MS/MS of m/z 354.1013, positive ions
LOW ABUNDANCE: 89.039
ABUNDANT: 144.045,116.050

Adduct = [M+H]+
Candidate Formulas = C17H21ClNO3P (-2.1 ppm), C19H16ClN3O2 (+2.6 ppm), C8H15F4N5O6 (-5.2 ppm), C12H12F5N5O2 (+8.2 ppm), C16H17ClF5N (-8.3 ppm); 98 CHNOPSFCl formulas within 10 ppm
Formula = C19H16ClN3O2
Smiles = c1ccc(N2CCC(NC(=O)c3ccc4cc[nH]c4c3)C2=O)cc1Cl
Instrument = Bruker timsTOF Pro 2
Collision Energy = 20/40/60 eV combined
Ccs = 189.4
